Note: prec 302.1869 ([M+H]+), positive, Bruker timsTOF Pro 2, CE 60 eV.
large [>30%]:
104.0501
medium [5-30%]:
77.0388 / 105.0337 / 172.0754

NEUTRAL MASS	301.1790
PRECURSOR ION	C17H24N3O2+
FRAGMENTS	172.0754 C11H10NO+, 77.0388 C6H5+
DIAGNOSTIC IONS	77.0388 = phenyl
FORMULA	C17H23N3O2
RDBE	8
GROUPS	alcohol; primary amine; tertiary amine; benzene ring; piperidine
SMILES	Cc1nc(-c2ccccc2)oc1CN1CCC(O)(CN)CC1
